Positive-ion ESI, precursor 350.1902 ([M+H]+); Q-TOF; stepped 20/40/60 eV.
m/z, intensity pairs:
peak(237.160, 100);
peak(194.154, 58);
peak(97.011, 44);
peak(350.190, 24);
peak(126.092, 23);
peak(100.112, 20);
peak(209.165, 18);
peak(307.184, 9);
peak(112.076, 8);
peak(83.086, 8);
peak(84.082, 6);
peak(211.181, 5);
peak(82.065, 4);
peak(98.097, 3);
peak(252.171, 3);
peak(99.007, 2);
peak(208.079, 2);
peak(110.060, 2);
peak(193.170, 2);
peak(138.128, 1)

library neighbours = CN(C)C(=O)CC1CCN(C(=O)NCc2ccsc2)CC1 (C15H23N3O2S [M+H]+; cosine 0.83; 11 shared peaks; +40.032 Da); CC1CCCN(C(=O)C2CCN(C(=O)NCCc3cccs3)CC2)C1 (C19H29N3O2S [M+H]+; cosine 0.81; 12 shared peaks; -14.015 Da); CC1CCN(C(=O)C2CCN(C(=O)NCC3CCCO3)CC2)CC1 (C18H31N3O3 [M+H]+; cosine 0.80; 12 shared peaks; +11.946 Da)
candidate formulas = C18H27N3O2S (+1.5 ppm), C16H29FNO4P (+3.2 ppm), C10H23F4N7O2 (-5.8 ppm), C20H25F2NO2 (-6.9 ppm), C15H28ClF4NO (+9.6 ppm); 38 CHNOPSFCl formulas within 10 ppm
formula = C18H27N3O2S
smiles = CC1CCN(C(=O)C2CCN(C(=O)NCc3ccsc3)CC2)CC1
name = 4-(4-methylpiperidine-1-carbonyl)-N-[(thiophen-3-yl)methyl]piperidine-1-carboxamide
